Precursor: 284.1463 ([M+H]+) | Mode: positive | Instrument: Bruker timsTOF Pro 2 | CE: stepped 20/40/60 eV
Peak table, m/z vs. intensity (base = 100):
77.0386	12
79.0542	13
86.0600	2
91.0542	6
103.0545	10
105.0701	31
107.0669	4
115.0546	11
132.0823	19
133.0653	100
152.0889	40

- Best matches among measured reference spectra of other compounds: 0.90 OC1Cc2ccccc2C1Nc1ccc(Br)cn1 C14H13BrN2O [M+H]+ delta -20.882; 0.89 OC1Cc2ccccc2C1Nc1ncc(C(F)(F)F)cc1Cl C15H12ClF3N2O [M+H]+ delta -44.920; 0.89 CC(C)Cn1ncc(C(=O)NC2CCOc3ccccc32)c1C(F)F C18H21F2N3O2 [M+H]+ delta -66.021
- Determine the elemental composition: C15H19F2NO2
- Ion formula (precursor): C15H20F2NO2+
- Sum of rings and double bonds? 6
- Structural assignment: CC(C)(CC(F)F)C(=O)NC1c2ccccc2CC1O
